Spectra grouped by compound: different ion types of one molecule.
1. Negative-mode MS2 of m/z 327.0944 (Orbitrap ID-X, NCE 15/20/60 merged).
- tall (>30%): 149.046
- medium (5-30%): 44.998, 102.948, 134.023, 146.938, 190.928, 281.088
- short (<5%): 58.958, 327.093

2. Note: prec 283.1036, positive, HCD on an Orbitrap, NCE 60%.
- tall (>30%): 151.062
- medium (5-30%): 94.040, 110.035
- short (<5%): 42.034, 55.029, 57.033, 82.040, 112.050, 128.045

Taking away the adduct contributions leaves 282.0962 from 327.0944 as [M+HCOO]-, 282.0963 from 283.1036 as [M+H]+.
What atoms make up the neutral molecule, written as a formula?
C11H14N4O5
Fragment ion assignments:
from the [M+HCOO]- precursor, 281.088 C11H13N4O5-, 149.046 C6H5N4O-, 134.023 C5H2N4O-
What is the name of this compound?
1-Methylinosine
Structure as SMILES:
Cn1cnc2c(ncn2C2OC(CO)C(O)C2O)c1=O
